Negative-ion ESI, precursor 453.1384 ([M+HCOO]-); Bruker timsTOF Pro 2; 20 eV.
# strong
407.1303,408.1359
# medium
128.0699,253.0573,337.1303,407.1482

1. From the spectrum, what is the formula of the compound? C19H19F3N4O3
2. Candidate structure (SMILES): Cc1cc(=O)c(C(=O)NC2CCCC2C(N)=O)nn1-c1ccccc1C(F)(F)F
